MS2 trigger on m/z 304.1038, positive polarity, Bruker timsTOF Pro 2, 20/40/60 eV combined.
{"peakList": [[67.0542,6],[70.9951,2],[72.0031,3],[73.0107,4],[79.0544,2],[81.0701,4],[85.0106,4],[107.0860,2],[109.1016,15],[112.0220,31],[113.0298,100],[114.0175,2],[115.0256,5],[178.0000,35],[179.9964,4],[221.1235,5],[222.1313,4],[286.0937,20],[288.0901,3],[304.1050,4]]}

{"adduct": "[M+H]+", "neutral_losses": "H2O (water) to 286.0937", "formula": "C13H21NO3S2", "smiles": "Cc1cnc(CS(=O)(=O)CC2(O)CCC(C)CC2)s1"}
